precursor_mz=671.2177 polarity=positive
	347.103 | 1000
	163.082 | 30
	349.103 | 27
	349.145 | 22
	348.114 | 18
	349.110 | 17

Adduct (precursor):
[2M+Na]+
Neutral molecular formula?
C15H20N2O4S
Instrument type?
Bruker timsTOF Pro 2
Collision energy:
20/40/60 eV combined
CCS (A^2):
252.4
